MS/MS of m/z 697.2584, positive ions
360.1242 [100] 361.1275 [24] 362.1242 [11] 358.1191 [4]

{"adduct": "[2M+Na]+", "formula": "C17H23NO4S", "instrument": "Bruker timsTOF Pro 2", "collision_energy": "stepped 20/40/60 eV", "ccs": "251.2"}
